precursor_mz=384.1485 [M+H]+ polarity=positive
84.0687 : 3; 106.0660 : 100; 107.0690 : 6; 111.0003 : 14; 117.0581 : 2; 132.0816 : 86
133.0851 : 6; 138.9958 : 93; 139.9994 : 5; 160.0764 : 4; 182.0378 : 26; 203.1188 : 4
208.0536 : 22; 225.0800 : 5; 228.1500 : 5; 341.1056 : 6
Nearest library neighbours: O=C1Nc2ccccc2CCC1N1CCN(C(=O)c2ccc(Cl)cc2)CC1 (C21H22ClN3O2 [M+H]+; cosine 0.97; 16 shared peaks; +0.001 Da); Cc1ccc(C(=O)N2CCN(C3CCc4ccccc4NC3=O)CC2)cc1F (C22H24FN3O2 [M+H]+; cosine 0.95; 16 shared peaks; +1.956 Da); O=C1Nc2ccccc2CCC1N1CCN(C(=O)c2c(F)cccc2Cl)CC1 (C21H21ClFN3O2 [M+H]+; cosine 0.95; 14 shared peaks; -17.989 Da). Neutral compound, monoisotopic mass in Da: 383.1401. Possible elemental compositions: C18H23ClFN3O3 (+0.1 ppm), C21H22ClN3O2 (+3.1 ppm), C10H20F2N9O3P (+4.6 ppm), C15H23F2NO8 (+5.4 ppm), C22H17N5O2 (+7.8 ppm); 98 CHNOPSFCl formulas within 10 ppm. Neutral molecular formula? C21H22ClN3O2. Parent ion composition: C21H23ClN3O2+. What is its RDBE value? 12. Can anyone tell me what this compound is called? 3-[4-(3-chlorobenzoyl)piperazin-1-yl]-2,3,4,5-tetrahydro-1H-1-benzazepin-2-one. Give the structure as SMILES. O=C1Nc2ccccc2CCC1N1CCN(C(=O)c2cccc(Cl)c2)CC1. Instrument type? Bruker timsTOF Pro 2. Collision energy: 40 eV. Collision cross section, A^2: 197.1.
